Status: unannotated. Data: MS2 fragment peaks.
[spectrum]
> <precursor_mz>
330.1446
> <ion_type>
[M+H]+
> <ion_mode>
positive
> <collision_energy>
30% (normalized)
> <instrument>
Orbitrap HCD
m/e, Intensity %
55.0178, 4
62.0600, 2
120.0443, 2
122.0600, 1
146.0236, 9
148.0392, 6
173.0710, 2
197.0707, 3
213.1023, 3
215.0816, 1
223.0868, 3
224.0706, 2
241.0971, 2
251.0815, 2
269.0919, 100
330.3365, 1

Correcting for [M+H]+, the parent compound comes out at 330.1446 - 1.0073 = 329.1373 Da.
Against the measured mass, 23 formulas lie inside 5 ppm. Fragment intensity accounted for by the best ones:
C17H19N3O4 -0.7 ppm, 99%
C12H20ClN7O2 +1.9 ppm, 90%
C11H20N7O3P +2.4 ppm, 100%
C10H16FN9O3 +4.0 ppm, 100%
Rather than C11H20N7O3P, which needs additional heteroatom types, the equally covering C17H19N3O4 is selected (-0.7 ppm, RDBE 10).
What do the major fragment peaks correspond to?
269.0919 C15H13N2O3+, loss of C2H7NO
223.0868 C14H11N2O+, loss of C3H9NO3
148.0392 C8H6NO2+, loss of C9H14N2O2
146.0236 C8H4NO2+, loss of C9H16N2O2
Portions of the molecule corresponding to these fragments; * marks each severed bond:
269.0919 *C(=O)c1ccccc1NC(=O)c1noc2c1CCCC2
148.0392 *C(=O)c1noc2c1CCCC2
146.0236 *C(=O)Nc1ccccc1C(*)=O
Candidate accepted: CON(C)C(=O)c1ccccc1NC(=O)c1noc2c1CCCC2, C17H19N3O4.
